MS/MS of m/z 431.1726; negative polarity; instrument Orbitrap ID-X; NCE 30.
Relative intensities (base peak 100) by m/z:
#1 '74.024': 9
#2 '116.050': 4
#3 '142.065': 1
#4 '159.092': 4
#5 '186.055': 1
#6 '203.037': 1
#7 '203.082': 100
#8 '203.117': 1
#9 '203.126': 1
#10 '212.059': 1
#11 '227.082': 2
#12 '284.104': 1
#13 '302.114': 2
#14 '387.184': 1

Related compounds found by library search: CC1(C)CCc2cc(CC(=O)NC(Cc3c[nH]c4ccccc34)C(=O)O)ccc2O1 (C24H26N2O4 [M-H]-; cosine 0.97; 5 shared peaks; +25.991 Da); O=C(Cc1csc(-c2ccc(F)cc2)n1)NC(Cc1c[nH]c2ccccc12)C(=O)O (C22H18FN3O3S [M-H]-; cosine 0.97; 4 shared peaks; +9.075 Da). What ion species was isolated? [M-H]-. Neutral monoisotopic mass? 432.1798. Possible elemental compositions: C24H24N4O4 (+0.3 ppm), C21H25FN4O5 (-2.4 ppm), C26H31Cl2F (+2.8 ppm), C23H29ClN2O4 (-4.0 ppm); 84 CHNOPSFCl formulas within 5 ppm. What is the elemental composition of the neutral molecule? C24H24N4O4. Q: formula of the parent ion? C24H23N4O4-. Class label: Organic acids and derivatives > Carboxylic acids and derivatives. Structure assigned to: (2S)-3-(1H-Indol-3-YL)-2-((2-(3-(4-methoxyphenyl)-5-methyl-1H-pyrazol-4-YL)acetyl)amino)propanoic acid. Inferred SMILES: COc1ccc(-c2n[nH]c(C)c2CC(=O)NC(Cc2c[nH]c3ccccc23)C(=O)O)cc1.
